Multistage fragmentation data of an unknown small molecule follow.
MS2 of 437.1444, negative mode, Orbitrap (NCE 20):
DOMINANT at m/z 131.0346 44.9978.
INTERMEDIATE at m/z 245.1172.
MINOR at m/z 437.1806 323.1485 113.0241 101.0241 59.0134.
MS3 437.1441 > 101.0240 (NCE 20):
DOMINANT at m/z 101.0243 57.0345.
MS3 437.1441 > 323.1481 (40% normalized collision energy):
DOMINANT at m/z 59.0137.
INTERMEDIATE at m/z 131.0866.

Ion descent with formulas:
C21H25O10- -(C17H20O7)-> C4H5O3-
C21H25O10- -(C4H2O4)-> C17H23O6-
What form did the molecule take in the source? [M+HCOO]-. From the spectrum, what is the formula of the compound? C20H24O8. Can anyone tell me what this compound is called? Vernodalol. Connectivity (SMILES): C=CC12COC(=O)C(=C)C1C(O)C(C(=C)C(=O)OC)C(OC(=O)C(=C)CO)C2.
